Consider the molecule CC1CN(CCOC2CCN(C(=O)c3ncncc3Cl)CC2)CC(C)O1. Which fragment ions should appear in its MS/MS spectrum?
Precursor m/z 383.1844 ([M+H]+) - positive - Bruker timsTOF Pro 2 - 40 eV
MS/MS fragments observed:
67.0544 4
84.0808 18
96.0810 4
98.0971 5
100.0760 4
102.0917 5
110.0603 16
112.9907 16
114.0913 4
124.1128 7
140.9856 22
142.1233 100
160.1338 12
170.0119 33
224.0589 25
383.1850 12
CCS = 183.0
